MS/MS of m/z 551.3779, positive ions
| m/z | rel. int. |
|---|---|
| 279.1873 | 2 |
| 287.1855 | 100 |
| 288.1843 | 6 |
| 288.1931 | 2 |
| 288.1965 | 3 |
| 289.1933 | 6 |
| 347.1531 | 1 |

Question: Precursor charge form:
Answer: [2M+Na]+
Question: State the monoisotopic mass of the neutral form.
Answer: 264.1950
Question: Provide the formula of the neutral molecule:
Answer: C14H24N4O
Question: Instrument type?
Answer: Bruker timsTOF Pro 2
Question: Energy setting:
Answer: 20 eV
Question: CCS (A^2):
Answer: 238.3
